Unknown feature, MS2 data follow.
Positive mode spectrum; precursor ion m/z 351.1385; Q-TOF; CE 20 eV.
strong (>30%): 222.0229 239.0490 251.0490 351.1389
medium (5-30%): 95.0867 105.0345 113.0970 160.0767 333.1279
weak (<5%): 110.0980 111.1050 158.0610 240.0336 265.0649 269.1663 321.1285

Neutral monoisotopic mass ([M+H]+): 351.1385 - 1.0073 = 350.1312 Da
Accurate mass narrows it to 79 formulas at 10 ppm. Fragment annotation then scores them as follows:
C25H18O2 +1.6 ppm, 82%
C17H22N2O4S +3.4 ppm, 100%
C15H24F2N2OS2 +4.0 ppm, 97%
Going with C17H22N2O4S here - most fragments fit it, +3.4 ppm off, RDBE 8.
Product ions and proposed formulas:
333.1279 C17H21N2O3S+, loss of water (H2O)
251.0490 C11H11N2O3S+, loss of C6H12O
239.0490 C10H11N2O3S+, loss of C7H12O
222.0229 C10H8NO3S+, loss of C7H15NO
95.0867 C7H11+, loss of C10H12N2O4S
Fragment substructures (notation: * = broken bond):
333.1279 *CCC(CNS(=O)(=O)c1nc(C)oc1-c1ccccc1)CC(*)C
251.0490 *CNS(=O)(=O)c1nc(C)oc1-c1ccccc1
239.0490 *NS(=O)(=O)c1nc(C)oc1-c1ccccc1
222.0229 *S(=O)(=O)c1nc(C)oc1-c1ccccc1
Compound: 2-methyl-N-[(2-methyloxan-4-yl)methyl]-5-phenyl-1,3-oxazole-4-sulfonamide. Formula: C17H22N2O4S. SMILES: Cc1nc(S(=O)(=O)NCC2CCOC(C)C2)c(-c2ccccc2)o1.
